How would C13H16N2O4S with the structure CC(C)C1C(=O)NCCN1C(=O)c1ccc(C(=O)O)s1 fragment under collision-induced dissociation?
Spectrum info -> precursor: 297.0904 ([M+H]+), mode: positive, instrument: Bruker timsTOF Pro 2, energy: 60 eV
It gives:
82.996 161 C4H3S+
110.991 742 C5H3OS+
154.980 999 C6H3O3S+
